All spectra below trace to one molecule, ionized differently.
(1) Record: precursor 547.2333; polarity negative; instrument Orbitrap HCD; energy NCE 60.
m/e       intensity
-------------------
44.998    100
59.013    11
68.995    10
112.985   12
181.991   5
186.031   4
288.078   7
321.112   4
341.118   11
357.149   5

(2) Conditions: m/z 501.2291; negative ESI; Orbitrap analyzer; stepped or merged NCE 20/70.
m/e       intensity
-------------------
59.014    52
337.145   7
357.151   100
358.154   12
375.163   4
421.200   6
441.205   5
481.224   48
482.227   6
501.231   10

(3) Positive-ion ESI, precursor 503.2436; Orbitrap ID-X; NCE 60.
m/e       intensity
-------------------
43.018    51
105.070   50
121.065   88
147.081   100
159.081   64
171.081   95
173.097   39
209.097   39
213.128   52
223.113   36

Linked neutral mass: 502.2351 from 547.2333 as [M+HCOO]-, 502.2364 from 501.2291 as [M-H]-, 502.2363 from 503.2436 as [M+H]+
Molecular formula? C28H35FO7
What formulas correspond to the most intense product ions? from the [M-H]- precursor, 481.224 C28H33O7-; 375.163 C21H24FO5-; 357.151 C21H22FO4-; 337.145 C18H22FO5-; 59.014 C2H3O2-
Compound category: Lipids and lipid-like molecules > Steroids and steroid derivatives > Pregnane steroids
Enter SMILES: C1CCCC12OC1CC3C4CCC5=CC(=O)C=CC5(C)C4(F)C(O)CC3(C)C1(C(=O)COC(C)=O)O2
Known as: amcinonide
